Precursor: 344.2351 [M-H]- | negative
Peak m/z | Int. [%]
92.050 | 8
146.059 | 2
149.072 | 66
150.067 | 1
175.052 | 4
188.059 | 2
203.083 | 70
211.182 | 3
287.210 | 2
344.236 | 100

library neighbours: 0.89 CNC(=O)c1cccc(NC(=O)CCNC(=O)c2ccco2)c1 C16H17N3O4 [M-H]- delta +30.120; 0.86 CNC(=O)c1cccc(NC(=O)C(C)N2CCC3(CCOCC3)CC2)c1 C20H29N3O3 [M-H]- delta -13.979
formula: C20H31N3O2
fragments: 211.182 C12H23N2O-, 203.083 C11H11N2O2-, 175.052 C9H7N2O2-, 149.072 C8H9N2O-, 92.050 C6H6N-
smiles: CC(C)C1CCCN(C(C)C(=O)Nc2cccc(C(=O)NC)c2)CC1
name: N-methyl-3-{2-[4-(propan-2-yl)azepan-1-yl]propanamido}benzamide
instrument: Bruker timsTOF Pro 2
collision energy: 40 eV
ccs: 197.0
